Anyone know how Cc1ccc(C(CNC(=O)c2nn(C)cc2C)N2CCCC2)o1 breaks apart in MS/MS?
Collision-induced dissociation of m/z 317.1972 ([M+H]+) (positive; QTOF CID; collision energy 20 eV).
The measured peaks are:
BEGIN PEAKS
(123.056) 47 "C6H7N2O+"
(164.083) 3 "C8H10N3O+"
(204.114) 9 "C11H14N3O+"
(217.098) 12 "C12H13N2O2+"
(228.114) 15 "C13H14N3O+"
(229.112) 3
(246.125) 100 "C13H16N3O2+"
END PEAKS
